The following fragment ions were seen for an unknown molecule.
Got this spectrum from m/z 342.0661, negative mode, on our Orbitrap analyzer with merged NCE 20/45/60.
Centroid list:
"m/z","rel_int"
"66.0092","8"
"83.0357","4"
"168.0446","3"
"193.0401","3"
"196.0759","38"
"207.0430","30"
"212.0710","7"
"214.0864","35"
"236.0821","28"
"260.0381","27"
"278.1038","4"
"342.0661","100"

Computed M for [M-H]-: 342.0661 + 1.0073 = 343.0734
Of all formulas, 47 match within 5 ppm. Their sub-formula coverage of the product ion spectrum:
C15H13N5O3S -1.6 ppm, 100%
C16H14N3O4P +3.5 ppm, 96%
C8H19ClN7O2PS -3.9 ppm, 100%
Result: C15H13N5O3S (-1.6 ppm, RDBE 12). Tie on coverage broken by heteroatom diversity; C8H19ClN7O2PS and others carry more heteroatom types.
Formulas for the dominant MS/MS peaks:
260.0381 C13H10NO3S-, loss of C2H2N4
196.0759 C13H10NO-, loss of C2H2N4O2S
83.0357 C2H3N4-, loss of C13H9NO3S
66.0092 C2N3-, loss of C13H12N2O3S
Annotation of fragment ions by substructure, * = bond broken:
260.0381 *S(=O)(=O)c1ccc2c3c(cccc13)C(=O)N2CC
196.0759 *c1ccc2c3c(cccc13)C(=O)N2CC
83.0357 *Nc1ncn[nH]1
66.0092 *c1ncn[nH]1
ID: CCN1C(=O)c2cccc3c(S(=O)(=O)Nc4ncn[nH]4)ccc1c23  FORMULA: C15H13N5O3S
